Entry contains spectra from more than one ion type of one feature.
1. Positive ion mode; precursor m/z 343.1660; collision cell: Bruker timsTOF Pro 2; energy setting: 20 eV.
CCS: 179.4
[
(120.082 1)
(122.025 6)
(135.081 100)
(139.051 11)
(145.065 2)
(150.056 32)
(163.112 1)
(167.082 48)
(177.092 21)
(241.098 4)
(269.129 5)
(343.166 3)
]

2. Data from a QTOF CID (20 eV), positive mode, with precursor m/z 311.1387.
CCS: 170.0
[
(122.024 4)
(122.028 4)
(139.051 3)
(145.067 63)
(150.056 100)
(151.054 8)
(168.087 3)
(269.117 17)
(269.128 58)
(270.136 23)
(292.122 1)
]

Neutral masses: 342.1587 from 343.1660 as [M+H]+, 342.1576 from 311.1387 as [M+H-CH3OH]+.
1. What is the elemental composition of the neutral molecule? C19H22N2O4
2. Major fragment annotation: from the [M+H]+ precursor, 177.092 C11H13O2+, 167.082 C8H11N2O2+, 150.056 C8H8NO2+, 139.051 C6H7N2O2+, 135.081 C9H11O+
3. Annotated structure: CCOc1ncccc1C(=O)NC(CC(=O)OC)c1ccc(C)cc1
4. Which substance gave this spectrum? methyl 3-[(2-ethoxypyridin-3-yl)formamido]-3-(4-methylphenyl)propanoate
